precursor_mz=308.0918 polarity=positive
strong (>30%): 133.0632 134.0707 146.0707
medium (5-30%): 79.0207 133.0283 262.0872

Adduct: [M+H-H2O]+
Formula: C18H15NO5
Precursor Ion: C18H14NO4+
Fragments: 262.0872 C17H12NO2+; 133.0283 C8H5O2+
Neutral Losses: CH2O2 (formic acid (or H2O + CO)) to 262.0872
Rdbe: 12
Groups: carboxylic acid; lactone; amide; benzene ring
Smiles: CC1(C(=O)Nc2ccccc2C(=O)O)Cc2ccccc2C(=O)O1
Instrument: Orbitrap ID-X
Collision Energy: NCE 60%
